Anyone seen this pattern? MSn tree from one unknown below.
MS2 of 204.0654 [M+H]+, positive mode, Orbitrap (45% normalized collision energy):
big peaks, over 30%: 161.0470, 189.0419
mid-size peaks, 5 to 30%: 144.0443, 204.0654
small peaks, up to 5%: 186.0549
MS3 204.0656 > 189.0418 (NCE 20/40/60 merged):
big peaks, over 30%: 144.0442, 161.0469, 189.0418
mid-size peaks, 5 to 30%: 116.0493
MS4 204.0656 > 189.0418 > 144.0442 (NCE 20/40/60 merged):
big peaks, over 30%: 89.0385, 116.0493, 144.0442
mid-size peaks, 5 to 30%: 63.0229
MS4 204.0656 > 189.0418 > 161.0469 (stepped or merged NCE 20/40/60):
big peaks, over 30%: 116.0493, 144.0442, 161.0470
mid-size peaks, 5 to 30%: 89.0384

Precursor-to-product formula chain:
C11H10NO3+ -(CH3)-> C10H7NO3+ -(CHO2)-> C9H6NO+
C11H10NO3+ -(CH3)-> C10H7NO3+ -(CO)-> C9H7NO2+
Chemical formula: C11H9NO3
Structure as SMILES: COc1ccc(C(=O)O)c2cnccc12
